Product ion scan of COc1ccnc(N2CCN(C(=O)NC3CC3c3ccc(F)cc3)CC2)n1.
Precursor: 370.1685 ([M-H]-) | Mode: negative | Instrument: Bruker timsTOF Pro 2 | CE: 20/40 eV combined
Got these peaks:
s (30-100%): 193.110 [C9H13N4O-], 176.052 [C10H7FNO-] | m (5-30%): 146.042 [C9H5FN-], 370.164
